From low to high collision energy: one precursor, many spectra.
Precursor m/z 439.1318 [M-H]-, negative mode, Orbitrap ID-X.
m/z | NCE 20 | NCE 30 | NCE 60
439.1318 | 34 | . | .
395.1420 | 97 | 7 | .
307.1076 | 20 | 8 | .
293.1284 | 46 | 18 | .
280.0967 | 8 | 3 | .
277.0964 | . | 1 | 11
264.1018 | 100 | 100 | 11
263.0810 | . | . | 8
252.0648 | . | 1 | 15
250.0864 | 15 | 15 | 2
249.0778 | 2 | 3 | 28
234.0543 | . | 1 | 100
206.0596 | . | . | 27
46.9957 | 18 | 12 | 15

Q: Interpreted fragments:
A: 395.1420 C22H23N2O3S-; 307.1076 C18H15N2O3-; 293.1284 C18H17N2O2-; 264.1018 C17H14NO2-; 250.0864 C16H12NO2-; 46.9957 CH3S-
Q: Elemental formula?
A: C23H24N2O5S
Q: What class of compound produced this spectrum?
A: Phenylquinolines
Q: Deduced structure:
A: C(=O)(O)C(CCSC)NC(=O)c1cc(-c2ccc(OC)c(OC)c2)nc2ccccc12
